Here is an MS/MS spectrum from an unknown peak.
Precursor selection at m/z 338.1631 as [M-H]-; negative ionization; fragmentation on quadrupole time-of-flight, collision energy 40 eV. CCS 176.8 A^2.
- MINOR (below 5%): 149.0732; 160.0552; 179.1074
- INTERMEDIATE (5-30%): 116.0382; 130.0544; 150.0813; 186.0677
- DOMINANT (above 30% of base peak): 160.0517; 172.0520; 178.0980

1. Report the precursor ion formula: C18H20N5O2-
2. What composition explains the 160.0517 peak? C8H6N3O-
3. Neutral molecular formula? C18H21N5O2
4. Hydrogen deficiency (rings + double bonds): 11
5. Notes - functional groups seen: amide; methoxy; benzene ring; pyrrolidine; pyrazole
6. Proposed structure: n1c(C)c(C2CCCN2C(=O)c2cccc3[nH]ncc23)c(OC)n1C
